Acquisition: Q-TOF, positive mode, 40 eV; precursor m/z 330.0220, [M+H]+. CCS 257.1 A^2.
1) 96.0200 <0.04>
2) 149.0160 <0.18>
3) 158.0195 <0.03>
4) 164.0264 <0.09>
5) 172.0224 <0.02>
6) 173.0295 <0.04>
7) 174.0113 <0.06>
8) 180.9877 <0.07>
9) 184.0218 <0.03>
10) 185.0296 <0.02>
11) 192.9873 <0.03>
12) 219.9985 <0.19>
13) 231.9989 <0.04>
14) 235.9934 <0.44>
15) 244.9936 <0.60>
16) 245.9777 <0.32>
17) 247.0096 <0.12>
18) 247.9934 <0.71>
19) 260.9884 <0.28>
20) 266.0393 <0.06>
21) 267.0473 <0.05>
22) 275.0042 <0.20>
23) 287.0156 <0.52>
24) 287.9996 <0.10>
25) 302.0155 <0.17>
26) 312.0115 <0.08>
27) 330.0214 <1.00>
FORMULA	C14H8ClN5OS
FRAGMENTS	260.9884 C12H6ClN2OS+; 245.9777 C12H5ClNOS+; 244.9936 C12H6ClN2S+
NAME	6-(2-chlorophenyl)-2-(4H-1,2,4-triazol-3-yl)-3H,4H-thieno[3,2-d]pyrimidin-4-one
SMILES	O=c1[nH]c(-c2nnc[nH]2)nc2cc(-c3ccccc3Cl)sc12
